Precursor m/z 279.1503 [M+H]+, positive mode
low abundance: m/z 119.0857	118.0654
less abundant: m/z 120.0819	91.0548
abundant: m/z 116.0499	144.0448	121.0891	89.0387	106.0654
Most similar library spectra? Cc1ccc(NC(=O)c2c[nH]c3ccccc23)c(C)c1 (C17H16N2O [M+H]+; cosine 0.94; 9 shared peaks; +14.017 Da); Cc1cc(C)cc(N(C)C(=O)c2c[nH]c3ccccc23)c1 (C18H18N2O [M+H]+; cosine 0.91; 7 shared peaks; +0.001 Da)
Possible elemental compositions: C18H18N2O (+4.0 ppm), C13H24FO3P (-6.1 ppm), C13H18F4N2 (+8.7 ppm); 15 CHNOPSFCl formulas within 10 ppm
Molecular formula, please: C18H18N2O
Fragment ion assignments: 144.0448 C9H6NO+; 121.0891 C8H11N+; 116.0499 C8H6N+
Ring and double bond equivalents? 11
Does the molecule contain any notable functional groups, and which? amide; benzene ring; indole
Annotated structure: [nH]1cc(C(=O)Nc2c(C)cc(C)cc2C)c2ccccc12
Instrument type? Bruker timsTOF Pro 2
CE: 60 eV
